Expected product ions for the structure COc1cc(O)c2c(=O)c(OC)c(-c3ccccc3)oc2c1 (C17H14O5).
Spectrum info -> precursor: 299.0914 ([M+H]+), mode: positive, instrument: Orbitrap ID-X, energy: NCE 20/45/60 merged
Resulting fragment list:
105.0331 : 3 / 213.0546 : 4 / 241.0496 : 7 C14H9O4+ / 255.0652 : 8 C15H11O4+ / 256.0730 : 6 C15H12O4+ / 283.0604 : 26 C16H11O5+ / 284.0681 : 32 C16H12O5+ / 299.0913 : 100 C17H15O5+
